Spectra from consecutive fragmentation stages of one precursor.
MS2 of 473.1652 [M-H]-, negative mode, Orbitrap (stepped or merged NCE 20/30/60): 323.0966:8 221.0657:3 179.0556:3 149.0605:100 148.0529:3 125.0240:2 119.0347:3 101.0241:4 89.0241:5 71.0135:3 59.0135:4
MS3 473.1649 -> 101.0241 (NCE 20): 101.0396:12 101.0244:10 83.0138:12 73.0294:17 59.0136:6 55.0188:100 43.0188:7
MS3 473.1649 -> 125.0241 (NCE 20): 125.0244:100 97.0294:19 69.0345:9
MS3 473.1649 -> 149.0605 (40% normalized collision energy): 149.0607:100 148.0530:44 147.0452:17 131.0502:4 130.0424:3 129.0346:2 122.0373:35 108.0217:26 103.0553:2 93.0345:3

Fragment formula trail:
C21H29O12- -(C17H24O9)-> C4H5O3-
C21H29O12- -(C15H24O9)-> C6H5O3-
C21H29O12- -(C12H20O10)-> C9H9O2-
Identify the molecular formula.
C21H30O12
Give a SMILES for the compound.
C=CCc1ccc(OC2OC(COC3OC(CO)C(O)C(O)C3O)C(O)C(O)C2O)c(O)c1
